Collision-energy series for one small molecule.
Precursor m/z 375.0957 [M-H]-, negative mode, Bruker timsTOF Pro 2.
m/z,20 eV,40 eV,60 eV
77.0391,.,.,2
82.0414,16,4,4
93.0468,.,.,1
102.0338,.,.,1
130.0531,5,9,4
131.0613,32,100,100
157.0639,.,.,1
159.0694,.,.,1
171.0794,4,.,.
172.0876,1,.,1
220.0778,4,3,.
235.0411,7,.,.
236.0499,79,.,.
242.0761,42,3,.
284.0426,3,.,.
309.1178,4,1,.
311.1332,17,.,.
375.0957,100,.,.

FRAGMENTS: 236.0499 C10H10N3O2S-, 82.0414 C3H4N3-
FORMULA: C17H20N4O2S2
SMILES: C(CC)c1nc(CS(=O)(=O)c2nnc(C)n2Cc2ccccc2)cs1
